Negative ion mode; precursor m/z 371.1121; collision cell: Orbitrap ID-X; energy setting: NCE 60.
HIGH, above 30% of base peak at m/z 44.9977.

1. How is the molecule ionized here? [M+HCOO]-
2. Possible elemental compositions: C14H19ClN4O3 (-2.1 ppm), C15H19F5S (+3.5 ppm), C19H18O5 (-4.7 ppm); 34 CHNOPSFCl formulas within 5 ppm
3. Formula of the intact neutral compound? C14H19ClN4O3
4. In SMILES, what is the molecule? CNC(=O)CC1CN(C(=O)NCc2ncccc2Cl)CC1O
